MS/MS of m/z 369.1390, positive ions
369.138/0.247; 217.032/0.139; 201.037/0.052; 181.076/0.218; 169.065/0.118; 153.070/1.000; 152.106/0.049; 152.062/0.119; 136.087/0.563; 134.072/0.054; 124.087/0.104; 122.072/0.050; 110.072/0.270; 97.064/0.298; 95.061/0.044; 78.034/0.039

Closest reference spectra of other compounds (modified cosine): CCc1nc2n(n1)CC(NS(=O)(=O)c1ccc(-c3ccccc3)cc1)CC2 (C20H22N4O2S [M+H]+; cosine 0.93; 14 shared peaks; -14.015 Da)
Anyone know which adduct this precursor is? [M+H]+
Give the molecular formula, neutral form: C19H20N4O2S
Determine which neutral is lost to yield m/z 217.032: C7H12N4
Which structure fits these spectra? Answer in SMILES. Cc1nc2n(n1)CC(NS(=O)(=O)c1ccc(-c3ccccc3)cc1)CC2
Which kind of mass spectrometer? Bruker timsTOF Pro 2
Energy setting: 40 eV
CCS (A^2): 193.7
